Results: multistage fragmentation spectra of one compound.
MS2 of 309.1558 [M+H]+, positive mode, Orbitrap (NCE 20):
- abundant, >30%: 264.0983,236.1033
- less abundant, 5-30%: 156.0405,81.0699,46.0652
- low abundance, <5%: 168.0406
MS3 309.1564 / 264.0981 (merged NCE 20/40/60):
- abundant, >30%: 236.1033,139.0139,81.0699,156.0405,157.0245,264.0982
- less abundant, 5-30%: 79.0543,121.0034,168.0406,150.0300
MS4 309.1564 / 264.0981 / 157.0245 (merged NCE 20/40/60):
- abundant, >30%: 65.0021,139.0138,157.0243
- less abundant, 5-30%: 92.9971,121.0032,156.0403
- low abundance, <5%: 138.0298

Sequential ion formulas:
C14H21N4O4+, minus C2H7N gives C12H14N3O4+
FORMULA: C14H20N4O4
SMILES: CN(C)C(=O)C1(CNC(=O)c2cc(C(=O)O)[nH]n2)CCCC1
